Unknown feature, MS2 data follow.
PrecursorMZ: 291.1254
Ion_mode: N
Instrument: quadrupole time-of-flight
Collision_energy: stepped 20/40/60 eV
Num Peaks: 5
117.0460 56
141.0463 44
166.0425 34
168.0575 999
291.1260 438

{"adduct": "[M-H]-", "neutral_mass": "292.1324", "precursor_ion": "C17H15N4O-", "fragments": "168.0575 C10H6N3-; 166.0425 C10H4N3-; 141.0463 C9H5N2-", "formula": "C17H16N4O", "rdbe": "12", "groups": "lactam; nitrile; benzene ring; pyridine", "smiles": "N#Cc1cnc2ccccc2c1NC1CC(=O)N(C2CC2)C1"}
